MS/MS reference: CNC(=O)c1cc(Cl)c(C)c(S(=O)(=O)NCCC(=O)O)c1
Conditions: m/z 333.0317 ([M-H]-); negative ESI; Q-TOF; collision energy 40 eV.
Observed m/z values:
79.981: 204
140.003: 94
141.012: 93
168.012: 26
187.970: 117
197.049: 121
203.989: 251
261.011: 999
Ion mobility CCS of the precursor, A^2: 166.2
